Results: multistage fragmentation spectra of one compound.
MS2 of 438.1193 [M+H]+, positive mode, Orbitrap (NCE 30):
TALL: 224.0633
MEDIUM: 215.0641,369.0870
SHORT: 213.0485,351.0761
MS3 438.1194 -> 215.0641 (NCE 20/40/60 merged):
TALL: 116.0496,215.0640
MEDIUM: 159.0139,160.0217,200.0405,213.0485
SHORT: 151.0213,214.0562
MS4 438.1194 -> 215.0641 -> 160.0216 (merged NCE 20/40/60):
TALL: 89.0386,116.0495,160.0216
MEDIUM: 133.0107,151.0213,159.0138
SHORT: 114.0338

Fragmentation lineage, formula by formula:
C22H18F2N5OS+ -(C10H7F2N3O)-> C12H11N2S+ -(C3H5N)-> C9H6NS+
Deduce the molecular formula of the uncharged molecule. C22H17F2N5OS. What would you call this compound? Ravuconazole. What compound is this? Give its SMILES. CC(c1nc(-c2ccc(C#N)cc2)cs1)C(O)(Cn1cncn1)c1ccc(F)cc1F.
